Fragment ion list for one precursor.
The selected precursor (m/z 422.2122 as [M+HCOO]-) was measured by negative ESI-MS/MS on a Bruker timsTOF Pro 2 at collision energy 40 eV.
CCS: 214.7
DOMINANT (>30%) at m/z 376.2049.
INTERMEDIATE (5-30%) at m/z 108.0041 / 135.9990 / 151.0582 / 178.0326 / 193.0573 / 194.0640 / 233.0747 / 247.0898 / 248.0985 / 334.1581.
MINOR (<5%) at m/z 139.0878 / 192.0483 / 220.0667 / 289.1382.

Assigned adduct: [M+HCOO]-. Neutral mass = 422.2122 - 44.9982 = 377.2140 Da.
Elemental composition C20H31N3O2S (+0.8 ppm, RDBE 7), picked from 45 formulas within 10 ppm.
How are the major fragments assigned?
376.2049 C20H30N3O2S-, loss of formic acid from the adduct (CH2O2)
247.0898 C13H15N2OS-, loss of C8H17NO3
233.0747 C12H13N2OS-, loss of C9H19NO3
194.0640 C10H12NOS-, loss of C11H20N2O3
193.0573 C10H11NOS-, loss of C11H21N2O3
178.0326 C9H8NOS-, loss of C12H24N2O3
151.0582 C9H11S-, loss of C12H21N3O4
Likely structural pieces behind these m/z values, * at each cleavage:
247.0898 *CN1CCC(NC(=O)c2ccc(S*)cc2)CC1
233.0747 *Sc1ccc(C(=O)NC2CCN(*)CC2)cc1
194.0640 *NC(=O)c1ccc(SC(C)C)cc1
193.0573 *NC(=O)c1ccc(SC(C)C)cc1
The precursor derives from 4-(propan-2-ylsulfanyl)-N-{1-[(propylcarbamoyl)methyl]piperidin-4-yl}benzamide (C20H31N3O2S), SMILES CCCNC(=O)CN1CCC(NC(=O)c2ccc(SC(C)C)cc2)CC1.
